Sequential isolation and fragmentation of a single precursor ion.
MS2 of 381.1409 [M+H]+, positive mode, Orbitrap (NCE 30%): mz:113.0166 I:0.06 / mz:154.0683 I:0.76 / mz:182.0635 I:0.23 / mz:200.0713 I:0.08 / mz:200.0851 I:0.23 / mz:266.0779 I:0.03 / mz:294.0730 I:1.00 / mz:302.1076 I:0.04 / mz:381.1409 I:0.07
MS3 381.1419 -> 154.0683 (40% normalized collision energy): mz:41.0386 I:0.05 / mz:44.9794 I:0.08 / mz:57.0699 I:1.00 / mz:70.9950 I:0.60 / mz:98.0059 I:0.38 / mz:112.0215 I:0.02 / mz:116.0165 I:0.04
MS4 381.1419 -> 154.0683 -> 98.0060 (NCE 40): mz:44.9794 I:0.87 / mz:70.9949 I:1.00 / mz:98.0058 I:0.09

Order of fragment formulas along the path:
C17H25N4O2S2+ -(C9H13N3O2S)-> C8H12NS+ -(C4H8)-> C4H4NS+
Formula	C17H24N4O2S2
Smiles	CC(C)(C)c1nc(CC(=O)Nc2nc(CN3CCOCC3)cs2)cs1
